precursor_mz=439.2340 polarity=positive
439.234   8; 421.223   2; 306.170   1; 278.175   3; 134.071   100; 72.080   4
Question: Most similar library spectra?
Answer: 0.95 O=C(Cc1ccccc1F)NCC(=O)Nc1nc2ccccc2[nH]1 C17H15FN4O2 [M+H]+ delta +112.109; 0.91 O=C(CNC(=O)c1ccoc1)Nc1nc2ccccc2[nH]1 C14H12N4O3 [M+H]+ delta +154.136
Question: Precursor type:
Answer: [M+H]+
Question: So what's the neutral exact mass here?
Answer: 438.2267
Question: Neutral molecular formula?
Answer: C24H30N4O4
Question: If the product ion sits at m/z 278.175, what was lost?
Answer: C8H7N3O
Question: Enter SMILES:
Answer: C(C)CC(NC(=O)Cc1ccc(OCC)c(OCC)c1)C(=O)Nc1nc2ccccc2[nH]1
Question: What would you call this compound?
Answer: N-(1H-1,3-BENZODIAZOL-2-YL)-2-[2-(3,4-DIETHOXYPHENYL)ACETAMIDO]PENTANAMIDE
Question: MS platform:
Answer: Orbitrap ID-X
Question: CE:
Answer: 20% (normalized)
